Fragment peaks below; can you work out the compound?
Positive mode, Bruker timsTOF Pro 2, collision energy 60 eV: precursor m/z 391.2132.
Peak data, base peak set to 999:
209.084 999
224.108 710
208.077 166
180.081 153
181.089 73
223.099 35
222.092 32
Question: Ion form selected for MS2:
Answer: [M+H]+
Question: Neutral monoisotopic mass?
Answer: 390.2056
Question: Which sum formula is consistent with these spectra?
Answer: C23H26N4O2
Question: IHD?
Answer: 13
Question: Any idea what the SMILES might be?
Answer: Cc1cccc(Nc2ccccc2C(=O)N2CCOC(Cn3cccn3)C2)c1C
